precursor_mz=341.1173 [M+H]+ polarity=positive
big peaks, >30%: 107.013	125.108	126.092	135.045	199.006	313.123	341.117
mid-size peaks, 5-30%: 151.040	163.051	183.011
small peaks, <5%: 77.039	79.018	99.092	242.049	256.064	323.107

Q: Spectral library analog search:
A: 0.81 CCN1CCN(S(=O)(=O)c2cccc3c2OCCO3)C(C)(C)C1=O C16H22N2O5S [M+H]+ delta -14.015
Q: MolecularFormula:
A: C15H20N2O5S
Q: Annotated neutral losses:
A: CO (carbon monoxide) to 313.123
Q: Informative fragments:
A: 77.039 = phenyl
Q: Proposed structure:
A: CN1CCN(S(=O)(=O)c2ccc3c(c2)OCCO3)C(C)(C)C1=O
Q: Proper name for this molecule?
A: 4-(2,3-dihydro-1,4-benzodioxine-6-sulfonyl)-1,3,3-trimethylpiperazin-2-one
Q: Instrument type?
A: Bruker timsTOF Pro 2
Q: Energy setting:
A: 20/40/60 eV combined
Q: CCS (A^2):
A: 174.8
